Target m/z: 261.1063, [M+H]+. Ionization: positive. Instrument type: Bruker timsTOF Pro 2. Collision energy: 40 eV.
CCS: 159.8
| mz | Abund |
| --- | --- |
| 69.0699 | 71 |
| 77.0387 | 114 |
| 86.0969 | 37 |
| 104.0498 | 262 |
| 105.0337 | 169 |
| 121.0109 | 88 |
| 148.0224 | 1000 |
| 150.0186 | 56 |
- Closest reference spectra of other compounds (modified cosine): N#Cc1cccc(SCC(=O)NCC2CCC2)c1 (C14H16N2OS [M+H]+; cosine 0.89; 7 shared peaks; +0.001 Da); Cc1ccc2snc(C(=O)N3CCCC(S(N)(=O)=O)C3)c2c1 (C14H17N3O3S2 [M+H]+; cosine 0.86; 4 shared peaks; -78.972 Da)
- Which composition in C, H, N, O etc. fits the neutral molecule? C14H16N2OS
- Compound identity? 2-[(2-cyanophenyl)sulfanyl]-N-(cyclobutylmethyl)acetamide
- Annotated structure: N#Cc1ccccc1SCC(=O)NCC1CCC1
